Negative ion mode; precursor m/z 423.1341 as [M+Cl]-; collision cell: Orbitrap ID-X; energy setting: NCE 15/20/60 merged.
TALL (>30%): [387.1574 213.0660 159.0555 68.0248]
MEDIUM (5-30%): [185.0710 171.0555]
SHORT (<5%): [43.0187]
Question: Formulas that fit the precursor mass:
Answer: C21H20N6O2 (-0.2 ppm), C18H29O7P (-1.0 ppm), C17H29Cl2F3N2 (-3.3 ppm); 57 CHNOPSFCl formulas within 5 ppm
Question: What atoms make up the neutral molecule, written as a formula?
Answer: C21H20N6O2
Question: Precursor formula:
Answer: C21H20ClN6O2-
Question: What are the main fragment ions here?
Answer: 387.1574 C21H19N6O2-, 68.0248 C2H2N3-, 43.0187 C2H3O-
Question: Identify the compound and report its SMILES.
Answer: O=C(CCCc1nc(=O)c2ccccc2[nH]1)Nc1ccc(Cn2cncn2)cc1
